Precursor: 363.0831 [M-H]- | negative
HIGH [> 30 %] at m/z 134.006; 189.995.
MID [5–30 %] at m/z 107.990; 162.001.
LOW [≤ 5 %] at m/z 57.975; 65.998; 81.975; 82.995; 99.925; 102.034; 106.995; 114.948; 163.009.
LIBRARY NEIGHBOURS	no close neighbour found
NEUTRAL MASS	364.0915
CANDIDATE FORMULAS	C11H23Cl2FN4O2S (+0.3 ppm), C17H20N2O3S2 (-3.2 ppm), C13H16N8OS2 (+4.2 ppm); 69 CHNOPSFCl formulas within 5 ppm
FORMULA	C17H20N2O3S2
PRECURSOR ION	C17H19N2O3S2-
FRAGMENTS	189.995 C9H4NO2S-; 162.001 C8H4NOS-; 134.006 C7H4NS-
SMILES	CCOC(=O)c1c(-c2ccco2)csc1NC(=S)NC1CCCC1
INSTRUMENT	Orbitrap ID-X
COLLISION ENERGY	NCE 60
